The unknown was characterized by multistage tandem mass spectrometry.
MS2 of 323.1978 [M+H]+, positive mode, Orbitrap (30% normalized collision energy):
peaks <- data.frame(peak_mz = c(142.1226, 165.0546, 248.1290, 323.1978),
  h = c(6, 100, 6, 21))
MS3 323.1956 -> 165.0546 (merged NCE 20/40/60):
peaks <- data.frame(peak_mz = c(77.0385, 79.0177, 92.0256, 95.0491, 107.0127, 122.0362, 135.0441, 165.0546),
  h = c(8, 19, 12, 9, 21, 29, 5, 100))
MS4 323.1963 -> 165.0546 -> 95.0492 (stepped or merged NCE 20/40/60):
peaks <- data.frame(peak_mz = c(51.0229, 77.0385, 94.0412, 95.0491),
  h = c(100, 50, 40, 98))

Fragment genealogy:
C17H27N2O4+ -(C8H18N2O)-> C9H9O3+ -(C3H2O2)-> C6H7O+
Elemental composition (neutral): C17H26N2O4
SMILES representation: COCCN1CCC(NC(=O)c2ccc(OC)cc2OC)CC1
